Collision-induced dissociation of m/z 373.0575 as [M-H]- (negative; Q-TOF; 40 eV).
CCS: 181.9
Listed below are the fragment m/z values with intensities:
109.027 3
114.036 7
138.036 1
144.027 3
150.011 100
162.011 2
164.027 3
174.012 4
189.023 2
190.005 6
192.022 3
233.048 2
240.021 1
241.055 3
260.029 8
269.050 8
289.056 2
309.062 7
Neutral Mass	374.0645
Precursor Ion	C16H13ClF3N2O3-
Fragments	309.062 C15H12ClF2N2O-; 192.022 C10H7ClNO-; 190.005 C10H5ClNO-; 174.012 C10H5ClN-; 164.027 C9H7ClN-; 150.011 C8H5ClN-; 144.027 C6H4F2NO-; 109.027 C4H4F3-
Formula	C16H14ClF3N2O3
Rdbe	9
Smiles	O=C(Cn1ccc2ccc(Cl)cc21)N1CCC(C(=O)O)(C(F)(F)F)C1
Name	1-[2-(6-chloro-1H-indol-1-yl)acetyl]-3-(trifluoromethyl)pyrrolidine-3-carboxylic acid
